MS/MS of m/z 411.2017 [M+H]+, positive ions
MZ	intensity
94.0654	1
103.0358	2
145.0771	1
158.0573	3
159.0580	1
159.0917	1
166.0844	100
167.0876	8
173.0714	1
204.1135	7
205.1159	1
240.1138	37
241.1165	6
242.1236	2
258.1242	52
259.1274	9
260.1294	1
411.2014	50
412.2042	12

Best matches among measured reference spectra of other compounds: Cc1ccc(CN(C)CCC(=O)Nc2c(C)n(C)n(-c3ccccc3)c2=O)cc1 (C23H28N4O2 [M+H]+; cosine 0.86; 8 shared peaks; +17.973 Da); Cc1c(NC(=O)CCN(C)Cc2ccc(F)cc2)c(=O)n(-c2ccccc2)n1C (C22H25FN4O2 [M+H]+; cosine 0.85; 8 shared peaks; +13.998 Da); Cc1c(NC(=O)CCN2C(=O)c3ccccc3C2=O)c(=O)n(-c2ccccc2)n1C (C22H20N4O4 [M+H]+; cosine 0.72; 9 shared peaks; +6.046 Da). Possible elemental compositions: C18H30F3N2O3P (-0.5 ppm), C11H28F2N6O8 (+1.8 ppm), C12H27ClF4N8O (+2.9 ppm), C20H25F3N4O2 (+3.6 ppm), C13H22F4N10O (+7.3 ppm); 104 CHNOPSFCl formulas within 10 ppm. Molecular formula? C20H25F3N4O2. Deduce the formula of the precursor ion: C20H26F3N4O2+. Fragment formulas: 258.1242 C14H16N3O2+; 204.1135 C11H14N3O+; 166.0844 C7H11F3N+. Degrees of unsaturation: 9. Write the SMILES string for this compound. Cc1c(NC(=O)CCN2CCCC(C(F)(F)F)C2)c(=O)n(-c2ccccc2)n1C. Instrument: Bruker timsTOF Pro 2. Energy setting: stepped 20/40/60 eV. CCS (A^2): 188.8.
